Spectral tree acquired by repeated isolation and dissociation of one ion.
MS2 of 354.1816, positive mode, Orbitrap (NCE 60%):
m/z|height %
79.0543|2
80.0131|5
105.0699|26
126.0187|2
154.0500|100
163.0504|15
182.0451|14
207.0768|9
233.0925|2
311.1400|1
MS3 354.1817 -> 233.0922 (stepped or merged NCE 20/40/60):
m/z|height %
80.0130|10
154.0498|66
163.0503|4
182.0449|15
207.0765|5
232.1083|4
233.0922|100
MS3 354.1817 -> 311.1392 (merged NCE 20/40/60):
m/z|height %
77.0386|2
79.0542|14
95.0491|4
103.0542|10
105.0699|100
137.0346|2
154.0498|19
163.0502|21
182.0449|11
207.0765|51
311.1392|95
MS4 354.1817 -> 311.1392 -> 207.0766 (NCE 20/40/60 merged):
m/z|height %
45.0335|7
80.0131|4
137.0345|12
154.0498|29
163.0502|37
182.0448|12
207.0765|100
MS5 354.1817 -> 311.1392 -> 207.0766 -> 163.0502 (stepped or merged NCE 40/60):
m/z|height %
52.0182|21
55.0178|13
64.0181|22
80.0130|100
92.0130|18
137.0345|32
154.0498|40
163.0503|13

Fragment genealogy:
C20H24N3O3+ -(C8H11N)-> C12H13N2O3+
C20H24N3O3+ -(C2H5N)-> C18H19N2O3+ -(C8H8)-> C10H11N2O3+ -(C2H4O)-> C8H7N2O2+
Which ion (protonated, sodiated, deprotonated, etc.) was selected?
[M+H]+
Formula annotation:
C20H23N3O3
What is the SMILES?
O=C(c1ccc2c(n1)OCCO2)N1CCN(CCc2ccccc2)CC1
